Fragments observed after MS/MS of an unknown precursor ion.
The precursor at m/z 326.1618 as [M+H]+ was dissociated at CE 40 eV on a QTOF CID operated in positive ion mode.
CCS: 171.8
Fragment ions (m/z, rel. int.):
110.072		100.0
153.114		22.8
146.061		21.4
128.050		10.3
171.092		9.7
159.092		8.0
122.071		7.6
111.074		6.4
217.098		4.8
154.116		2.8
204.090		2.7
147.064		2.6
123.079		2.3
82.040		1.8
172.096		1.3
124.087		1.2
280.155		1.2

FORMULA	C17H19N5O2
SMILES	CN(Cc1nnc2n1CCC2)C(=O)C1CC(=O)Nc2ccccc21
